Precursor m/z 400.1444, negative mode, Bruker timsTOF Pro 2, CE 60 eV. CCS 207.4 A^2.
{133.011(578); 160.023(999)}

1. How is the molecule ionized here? [M+HCOO]-
2. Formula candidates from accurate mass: C18H21N5OS (-1.4 ppm), C15H19F2N5O3 (+1.7 ppm), C12H26ClN5O3S (+4.8 ppm); 57 CHNOPSFCl formulas within 10 ppm
3. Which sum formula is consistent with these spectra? C18H21N5OS
4. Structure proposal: Cc1c(C(C)NC(=O)NCc2nc(-c3ccccc3)cs2)cnn1C
5. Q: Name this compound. 1-[1-(1,5-dimethyl-1H-pyrazol-4-yl)ethyl]-3-[(4-phenyl-1,3-thiazol-2-yl)methyl]urea
